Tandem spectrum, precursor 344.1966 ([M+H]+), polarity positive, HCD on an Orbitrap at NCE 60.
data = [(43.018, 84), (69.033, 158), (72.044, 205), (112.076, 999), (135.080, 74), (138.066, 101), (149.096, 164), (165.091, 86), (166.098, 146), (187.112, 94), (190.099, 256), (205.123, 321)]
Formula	C19H25N3O3
Smiles	Cc1c(C)c(O)c(C)c2c1OC(C)(C(=O)NCCn1cccn1)CC2
